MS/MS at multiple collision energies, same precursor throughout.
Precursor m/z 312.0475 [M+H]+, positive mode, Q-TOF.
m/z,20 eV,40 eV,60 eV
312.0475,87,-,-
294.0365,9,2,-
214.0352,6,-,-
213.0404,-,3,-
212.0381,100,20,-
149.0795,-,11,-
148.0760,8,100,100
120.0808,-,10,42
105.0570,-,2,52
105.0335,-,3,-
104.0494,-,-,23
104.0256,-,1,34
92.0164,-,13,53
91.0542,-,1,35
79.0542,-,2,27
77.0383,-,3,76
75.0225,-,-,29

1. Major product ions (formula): 212.0381 C9H10NO3S+, 104.0494 C7H6N+, 92.0164 C2H6NOS+, 79.0542 C6H7+, 77.0383 C6H5+, 75.0225 C6H3+
2. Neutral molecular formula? C12H13N3O3S2
3. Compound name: 4-(dimethylsulfamoyl)-N-(1,3-thiazol-2-yl)benzamide
4. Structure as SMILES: CN(C)S(=O)(=O)c1ccc(C(=O)Nc2nccs2)cc1
